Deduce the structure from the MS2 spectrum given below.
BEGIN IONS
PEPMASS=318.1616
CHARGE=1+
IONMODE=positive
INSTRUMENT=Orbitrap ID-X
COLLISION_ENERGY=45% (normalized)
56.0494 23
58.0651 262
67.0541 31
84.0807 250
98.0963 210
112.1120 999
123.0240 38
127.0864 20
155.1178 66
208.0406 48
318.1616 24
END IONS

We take [M+H]+, so the intact neutral weighs 318.1616 - 1.0073 = 317.1543 Da.
Accurate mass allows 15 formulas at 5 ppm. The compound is C17H20FN3O2 (+1.2 ppm, 9 rings plus double bonds).
Explained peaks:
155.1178 C8H15N2O+, loss of C9H6FNO
112.1120 C7H14N+, loss of C10H7FN2O2
98.0963 C6H12N+, loss of C11H9FN2O2
84.0807 C5H10N+, loss of C12H11FN2O2
67.0541 C5H7+, loss of C12H14FN3O2
58.0651 C3H8N+, loss of C14H13FN2O2
Which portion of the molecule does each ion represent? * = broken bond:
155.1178 *C(=O)NCC1CCCN1CC
112.1120 *CC1CCCN1CC
98.0963 *C1CCCN1CC
58.0651 *CN(*)CC
Identified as CCN1CCCC1CNC(=O)c1cc(-c2ccccc2F)on1 (molecular formula C17H20FN3O2).
